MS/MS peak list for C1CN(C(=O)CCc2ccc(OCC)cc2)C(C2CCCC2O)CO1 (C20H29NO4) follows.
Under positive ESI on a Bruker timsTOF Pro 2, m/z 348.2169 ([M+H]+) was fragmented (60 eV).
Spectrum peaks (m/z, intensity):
Peak m/z | Int. | ion
:-: | :-: | :-:
77.039 | 8 | C6H5+
86.061 | 18 | C4H8NO+
107.050 | 100 | C7H7O+
121.065 | 4 | C8H9O+
135.081 | 10 | C9H11O+
154.124 | 4 | C9H16NO+
